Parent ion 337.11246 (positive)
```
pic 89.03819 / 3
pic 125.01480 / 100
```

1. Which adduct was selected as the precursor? [M+H]+
2. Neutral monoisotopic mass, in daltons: 336.1063
3. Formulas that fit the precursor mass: C18H22ClO2P (+1.8 ppm), C13H11F3N8 (-2.1 ppm), C17H18ClFN2O2 (+3.3 ppm), C17H21ClN2OS (-3.4 ppm), C10H20F4N4S2 (-4.1 ppm); 38 CHNOPSFCl formulas within 5 ppm
4. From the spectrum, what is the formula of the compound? C17H21ClN2OS
5. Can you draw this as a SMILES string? CCCCCc1c(C)[nH]c(SCc2ccccc2Cl)nc1=O
6. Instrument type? Orbitrap ID-X
7. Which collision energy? NCE 60%
